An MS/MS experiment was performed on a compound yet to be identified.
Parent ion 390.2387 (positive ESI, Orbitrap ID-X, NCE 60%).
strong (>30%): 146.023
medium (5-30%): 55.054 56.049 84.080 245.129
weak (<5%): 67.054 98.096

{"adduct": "[M+H]+", "fragments": "245.129 C14H17N2O2+, 146.023 C8H4NO2+, 84.080 C5H10N+", "diagnostic_ions": "84.080 = tetrahydropyridinium (piperidine type)", "formula": "C21H31N3O4", "groups": "amide, alcohol, urea, benzene ring, piperidine", "smiles": "O=C(Nc1ccc(C(=O)N2CCCCCC2)cc1)N1CCC(OCCO)CC1"}
